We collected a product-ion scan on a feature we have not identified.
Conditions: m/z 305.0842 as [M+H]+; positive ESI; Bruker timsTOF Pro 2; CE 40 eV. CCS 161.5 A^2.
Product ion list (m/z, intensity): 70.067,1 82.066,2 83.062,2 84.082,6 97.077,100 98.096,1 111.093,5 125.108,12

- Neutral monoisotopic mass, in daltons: 304.0761
- Assign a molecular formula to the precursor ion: C11H18ClN4O2S+
- Which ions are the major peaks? 125.108 C7H13N2+; 111.093 C6H11N2+; 97.077 C5H9N2+; 84.082 C5H10N+
- What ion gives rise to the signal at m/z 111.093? C6H11N2+
- The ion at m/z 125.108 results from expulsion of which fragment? C4H5ClN2O2S
- what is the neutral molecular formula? C11H17ClN4O2S
- Degree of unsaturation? 5
- What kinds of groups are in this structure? tertiary amine; sulfonamide; piperazine; pyrazole; aryl chloride
- Compound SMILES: Cn1ncc(Cl)c1S(=O)(=O)N1CCN(C2CC2)CC1
